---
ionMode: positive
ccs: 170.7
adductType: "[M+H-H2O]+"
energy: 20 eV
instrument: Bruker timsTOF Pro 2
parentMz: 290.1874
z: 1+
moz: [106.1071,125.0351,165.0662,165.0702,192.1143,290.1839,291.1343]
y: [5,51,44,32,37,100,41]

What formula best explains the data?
C16H25N3O3
Calculated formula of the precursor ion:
C16H24N3O2+
Major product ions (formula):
192.1143 C10H14N3O+, 165.0662 C8H9N2O2+, 125.0351 C5H5N2O2+
Output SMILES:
O=C(CCc1nc(C2CCCC2)no1)NC1CCCCC1O
